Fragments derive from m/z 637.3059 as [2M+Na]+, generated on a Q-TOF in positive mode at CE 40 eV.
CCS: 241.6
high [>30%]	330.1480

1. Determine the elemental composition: C17H22FNO3
